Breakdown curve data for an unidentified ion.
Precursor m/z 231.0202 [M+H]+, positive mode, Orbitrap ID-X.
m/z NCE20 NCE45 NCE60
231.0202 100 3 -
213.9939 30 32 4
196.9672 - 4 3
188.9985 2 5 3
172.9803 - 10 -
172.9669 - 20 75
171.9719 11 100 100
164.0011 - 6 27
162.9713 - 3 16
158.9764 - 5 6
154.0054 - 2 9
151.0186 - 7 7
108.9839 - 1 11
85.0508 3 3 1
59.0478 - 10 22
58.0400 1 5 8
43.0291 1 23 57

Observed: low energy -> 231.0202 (C8H9Cl2N4+) base peak; high energy -> 171.9719 (C7H4Cl2N+) base peak.
FRAGMENTS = 213.9939 C8H6Cl2N3+, 172.9803 C7H5Cl2N+, 171.9719 C7H4Cl2N+, 108.9839 C6H2Cl+, 59.0478 CH5N3+, 43.0291 CH3N2+
FORMULA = C8H8Cl2N4
SMILES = NC(N)=NN=Cc1cccc(Cl)c1Cl
